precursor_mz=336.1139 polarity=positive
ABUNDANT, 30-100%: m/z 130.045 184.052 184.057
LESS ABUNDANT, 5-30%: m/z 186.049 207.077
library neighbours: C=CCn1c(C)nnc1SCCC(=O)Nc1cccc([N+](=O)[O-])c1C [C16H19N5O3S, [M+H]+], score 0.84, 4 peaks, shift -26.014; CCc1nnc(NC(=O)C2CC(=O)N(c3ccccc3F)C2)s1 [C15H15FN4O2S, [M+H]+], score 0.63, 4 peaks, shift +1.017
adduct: [M+H]+
neutral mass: 335.1052
formula: C14H17N5O3S
fragments: 207.077 C10H11N2O3+; 130.045 C4H8N3S+
smiles: CCn1cnnc1SCCC(=O)Nc1cccc([N+](=O)[O-])c1C
name: 3-[(4-ethyl-4H-1,2,4-triazol-3-yl)sulfanyl]-N-(2-methyl-3-nitrophenyl)propanamide
instrument: Bruker timsTOF Pro 2
collision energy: 20 eV
ccs: 178.1
